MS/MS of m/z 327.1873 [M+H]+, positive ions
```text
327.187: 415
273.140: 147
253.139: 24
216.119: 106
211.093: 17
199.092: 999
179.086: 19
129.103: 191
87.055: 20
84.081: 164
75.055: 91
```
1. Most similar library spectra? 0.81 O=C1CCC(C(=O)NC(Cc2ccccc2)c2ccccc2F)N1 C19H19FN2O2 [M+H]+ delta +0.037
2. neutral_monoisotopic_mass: 326.1794
3. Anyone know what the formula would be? C20H23FN2O
4. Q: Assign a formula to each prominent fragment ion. 273.140 C16H18FN2O+; 216.119 C14H15FN+; 199.092 C14H12F+; 129.103 C6H13N2O+; 84.081 C5H10N+
5. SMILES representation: O=C(CNCC1CC1)NC(Cc1ccccc1)c1ccccc1F
6. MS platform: Bruker timsTOF Pro 2
7. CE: 20 eV
8. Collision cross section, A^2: 179.6
